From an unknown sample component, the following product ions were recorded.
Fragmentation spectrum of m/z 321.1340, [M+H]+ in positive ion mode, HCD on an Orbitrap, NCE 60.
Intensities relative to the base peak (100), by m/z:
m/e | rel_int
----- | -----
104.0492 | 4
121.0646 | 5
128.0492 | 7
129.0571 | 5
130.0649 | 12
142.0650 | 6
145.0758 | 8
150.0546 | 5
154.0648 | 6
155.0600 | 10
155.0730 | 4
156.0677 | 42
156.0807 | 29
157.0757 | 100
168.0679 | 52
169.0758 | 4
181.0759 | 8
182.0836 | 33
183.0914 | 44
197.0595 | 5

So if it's [M+H]+, the molecule itself is 321.1340 - 1.0073 = 320.1267 Da.
27 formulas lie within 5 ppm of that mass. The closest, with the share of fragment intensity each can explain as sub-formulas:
C18H16N4O2 -1.9 ppm, 100%
C9H18FN8O2P -2.2 ppm, 98%
C11H13FN10O +2.9 ppm, 97%
Fragment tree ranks C18H16N4O2 first (-1.9 ppm, RDBE 13).
Interpreting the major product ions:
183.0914 C12H11N2+, loss of C6H6N2O2
182.0836 C12H10N2+, loss of C6H7N2O2
168.0679 C11H8N2+, loss of C7H9N2O2
157.0757 C10H9N2+, loss of C8H8N2O2
156.0807 C11H10N+, loss of C7H7N3O2
156.0677 C10H8N2+, loss of C8H9N2O2
155.0600 C10H7N2+, loss of C8H10N2O2
145.0758 C9H9N2+, loss of C9H8N2O2
130.0649 C9H8N+, loss of C9H9N3O2
Annotated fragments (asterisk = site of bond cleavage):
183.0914 *C1CN(c2ccnc3ccccc23)C1
182.0836 *C1CN(c2ccnc3ccccc23)C1
168.0679 *CN(C*)c1ccnc2ccccc12
145.0758 *N(*)c1ccnc2ccccc12
Identified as NC(=O)c1cc(OC2CN(c3ccnc4ccccc34)C2)ccn1 (molecular formula C18H16N4O2).
